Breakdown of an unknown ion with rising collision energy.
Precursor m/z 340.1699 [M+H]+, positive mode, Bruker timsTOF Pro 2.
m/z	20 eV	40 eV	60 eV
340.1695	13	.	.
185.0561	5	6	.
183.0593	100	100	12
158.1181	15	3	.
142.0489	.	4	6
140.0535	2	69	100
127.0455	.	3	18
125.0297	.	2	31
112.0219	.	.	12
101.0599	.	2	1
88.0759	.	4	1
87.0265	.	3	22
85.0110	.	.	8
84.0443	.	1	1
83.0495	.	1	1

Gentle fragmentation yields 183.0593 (C8H11N2OS+) as the main ion, while stronger fragmentation makes 140.0535 (C7H10NS+) the main ion.
Elemental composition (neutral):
C16H25N3O3S
Translate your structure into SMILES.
CCc1cnc(CCNC(=O)N2CC(C)OC3(CCOC3)C2)s1
